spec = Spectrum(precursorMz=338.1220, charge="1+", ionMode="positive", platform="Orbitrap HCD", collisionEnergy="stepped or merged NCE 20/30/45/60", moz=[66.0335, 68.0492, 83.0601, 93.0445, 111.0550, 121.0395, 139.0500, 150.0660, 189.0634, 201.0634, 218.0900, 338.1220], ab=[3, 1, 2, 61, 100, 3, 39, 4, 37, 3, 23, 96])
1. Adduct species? [M+H]+
2. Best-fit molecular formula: C15H14F3N5O
3. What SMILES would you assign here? Nc1cccnc1C(=O)N1CCC(c2nccc(C(F)(F)F)n2)C1
